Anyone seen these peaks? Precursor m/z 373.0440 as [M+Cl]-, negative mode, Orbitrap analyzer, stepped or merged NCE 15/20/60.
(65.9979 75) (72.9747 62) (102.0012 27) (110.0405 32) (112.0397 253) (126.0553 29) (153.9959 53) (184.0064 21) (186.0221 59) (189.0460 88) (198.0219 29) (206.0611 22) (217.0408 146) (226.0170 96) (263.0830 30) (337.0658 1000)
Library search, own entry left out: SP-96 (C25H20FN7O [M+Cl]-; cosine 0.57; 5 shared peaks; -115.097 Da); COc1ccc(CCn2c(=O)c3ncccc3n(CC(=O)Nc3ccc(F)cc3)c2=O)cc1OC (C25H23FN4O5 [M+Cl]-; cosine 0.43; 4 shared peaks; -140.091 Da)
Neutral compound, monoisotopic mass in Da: 338.0737
Best-fit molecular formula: C15H15FN2O4S
Identify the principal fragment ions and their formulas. 337.0658 C15H14FN2O4S-, 226.0170 C9H8NO4S-, 186.0221 C7H8NO3S-, 153.9959 C6H4NO2S-, 112.0397 C5H6NO2-, 110.0405 C6H5FN-, 72.9747 C2HOS-, 65.9979 C3NO-
Losses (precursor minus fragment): ClH (hydrogen chloride) to 337.0658
Notes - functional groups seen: ester; amide; lactam; thioether; benzene ring; aryl fluoride
SMILES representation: CCOC(=O)C=C1SCC(=O)N1CC(=O)Nc1cccc(F)c1
